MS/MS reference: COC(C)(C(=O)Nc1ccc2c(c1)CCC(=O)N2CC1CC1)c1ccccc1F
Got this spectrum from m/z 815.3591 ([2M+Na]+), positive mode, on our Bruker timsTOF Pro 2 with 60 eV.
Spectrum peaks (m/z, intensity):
strong (>30%): 419.174 [C23H25FN2NaO3+]
medium (5-30%): 365.165 [C22H22FN2O2+]
weak (<5%): 365.154
